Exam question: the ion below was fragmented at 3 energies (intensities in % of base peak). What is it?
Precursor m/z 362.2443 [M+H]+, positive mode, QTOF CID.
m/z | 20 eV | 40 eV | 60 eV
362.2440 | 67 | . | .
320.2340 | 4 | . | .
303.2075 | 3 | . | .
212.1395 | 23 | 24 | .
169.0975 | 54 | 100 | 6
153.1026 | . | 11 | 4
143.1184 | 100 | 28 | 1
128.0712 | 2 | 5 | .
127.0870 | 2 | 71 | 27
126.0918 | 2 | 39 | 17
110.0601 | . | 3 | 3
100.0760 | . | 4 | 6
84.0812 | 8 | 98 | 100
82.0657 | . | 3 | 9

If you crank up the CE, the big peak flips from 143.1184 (C7H15N2O+) to 84.0812 (C5H10N+).
Question: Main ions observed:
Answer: 212.1395 C10H18N3O2+; 169.0975 C8H13N2O2+; 153.1026 C8H13N2O+; 143.1184 C7H15N2O+; 127.0870 C6H11N2O+; 126.0918 C7H12NO+; 84.0812 C5H10N+
Question: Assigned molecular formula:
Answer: C20H31N3O3
Question: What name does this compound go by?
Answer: N-[2-(3-tert-butylphenoxy)ethyl]-3-acetamidopiperidine-1-carboxamide
Question: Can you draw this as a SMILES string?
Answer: CC(=O)NC1CCCN(C(=O)NCCOc2cccc(C(C)(C)C)c2)C1
